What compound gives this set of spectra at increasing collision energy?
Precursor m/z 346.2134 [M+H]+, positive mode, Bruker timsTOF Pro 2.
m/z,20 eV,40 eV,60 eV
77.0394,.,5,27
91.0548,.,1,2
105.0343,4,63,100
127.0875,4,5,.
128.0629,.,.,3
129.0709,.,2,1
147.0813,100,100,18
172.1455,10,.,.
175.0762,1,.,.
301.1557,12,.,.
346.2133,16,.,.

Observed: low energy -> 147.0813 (C10H11O+) base peak; high energy -> 105.0343 (C7H5O+) base peak.
fragments: 301.1557 C17H21N2O3+, 147.0813 C10H11O+, 105.0343 C7H5O+, 77.0394 C6H5+
formula: C19H27N3O3
smiles: CN(C)C(=O)NC1CCN(C(=O)C2(c3ccccc3)CCCO2)CC1
name: 3,3-dimethyl-1-[1-(2-phenyloxolane-2-carbonyl)piperidin-4-yl]urea
